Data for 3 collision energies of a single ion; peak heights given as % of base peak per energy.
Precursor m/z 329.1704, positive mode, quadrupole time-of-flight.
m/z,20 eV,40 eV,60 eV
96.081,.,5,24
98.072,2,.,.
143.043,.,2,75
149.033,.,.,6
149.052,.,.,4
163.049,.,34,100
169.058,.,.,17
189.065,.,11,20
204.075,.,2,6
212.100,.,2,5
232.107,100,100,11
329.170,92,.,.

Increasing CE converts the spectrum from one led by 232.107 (C10H13F3N3+) to one led by 163.049 (C6H6F3N2+).
Note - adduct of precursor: [M+H]+. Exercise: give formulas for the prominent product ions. 232.107 C10H13F3N3+; 189.065 C8H8F3N2+; 169.058 C8H7F2N2+; 163.049 C6H6F3N2+; 143.043 C6H5F2N2+; 96.081 C6H10N+. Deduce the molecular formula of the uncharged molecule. C14H19F3N6. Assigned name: 1-[(1-ethyl-1H-1,2,4-triazol-5-yl)methyl]-3-[5-(trifluoromethyl)-1H-imidazol-2-yl]piperidine. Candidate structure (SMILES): CCn1ncnc1CN1CCCC(c2ncc(C(F)(F)F)[nH]2)C1.
